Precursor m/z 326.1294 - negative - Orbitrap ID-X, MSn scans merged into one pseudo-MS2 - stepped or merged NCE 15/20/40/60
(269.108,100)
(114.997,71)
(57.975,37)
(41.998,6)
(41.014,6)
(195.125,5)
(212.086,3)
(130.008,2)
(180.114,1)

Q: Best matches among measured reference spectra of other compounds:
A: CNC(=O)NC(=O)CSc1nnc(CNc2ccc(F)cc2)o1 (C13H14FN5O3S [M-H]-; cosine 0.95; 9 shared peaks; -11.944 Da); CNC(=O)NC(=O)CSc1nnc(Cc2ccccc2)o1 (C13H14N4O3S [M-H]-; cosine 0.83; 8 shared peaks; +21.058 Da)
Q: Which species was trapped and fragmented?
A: [M-H]-
Q: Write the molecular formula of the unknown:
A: C13H21N5O3S
Q: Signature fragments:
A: 41.998 = cyanate
Q: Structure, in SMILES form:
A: CNC(=O)NC(=O)CSc1nnc(CN2CCC(C)CC2)o1
